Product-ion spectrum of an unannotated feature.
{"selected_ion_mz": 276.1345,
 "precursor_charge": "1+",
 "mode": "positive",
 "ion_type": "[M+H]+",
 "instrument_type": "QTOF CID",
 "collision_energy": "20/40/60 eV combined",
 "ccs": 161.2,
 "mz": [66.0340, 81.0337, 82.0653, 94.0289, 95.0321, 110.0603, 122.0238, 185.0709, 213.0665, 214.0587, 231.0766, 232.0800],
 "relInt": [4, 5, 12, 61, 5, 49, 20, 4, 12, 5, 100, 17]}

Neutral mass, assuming [M+H]+: 276.1345 - 1.0073 = 275.1272 Da.
Against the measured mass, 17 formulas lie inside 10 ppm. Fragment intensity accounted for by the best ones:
C14H17N3O3 +0.8 ppm, 88%
C11H18FN3O4 -3.3 ppm, 80%
C9H18ClN7O +4.0 ppm, 91%
C8H18N7O2P +4.6 ppm, 91%
Candidate C14H17N3O3 preferred (+0.8 ppm, RDBE 8); candidates such as C9H18ClN7O achieve the same coverage only with more heteroatom kinds.
Assigned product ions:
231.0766 C12H11N2O3+, loss of dimethylamine or ethylamine (C2H7N)
122.0238 C6H4NO2+, loss of C8H14N2O
110.0603 C6H8NO+, loss of C8H10N2O2
94.0289 C5H4NO+, loss of C9H14N2O2
82.0653 C5H8N+, loss of C9H10N2O3
Substructures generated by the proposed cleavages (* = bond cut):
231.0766 *C(CNC(=O)c1ncccc1O)c1ccco1
122.0238 *C(=O)c1ncccc1O
94.0289 *c1ncccc1O
This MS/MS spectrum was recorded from CN(C)C(CNC(=O)c1ncccc1O)c1ccco1, which has the formula C14H17N3O3.
